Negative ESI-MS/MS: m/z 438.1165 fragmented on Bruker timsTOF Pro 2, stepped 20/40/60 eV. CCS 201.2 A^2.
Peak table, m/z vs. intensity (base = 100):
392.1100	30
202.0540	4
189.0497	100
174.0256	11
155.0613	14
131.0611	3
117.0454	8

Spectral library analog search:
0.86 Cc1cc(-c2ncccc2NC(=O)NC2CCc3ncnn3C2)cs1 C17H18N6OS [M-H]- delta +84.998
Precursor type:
[M+HCOO]-
What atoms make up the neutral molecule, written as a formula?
C18H23N3O3S2
Assign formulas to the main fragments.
392.1100 C18H22N3O3S2-, 202.0540 C8H12NO3S-, 189.0497 C10H9N2S-
Number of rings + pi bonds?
9
Structure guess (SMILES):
Cc1cc(-c2ncccc2NC(=O)NC2CCC(S(C)(=O)=O)CC2)cs1
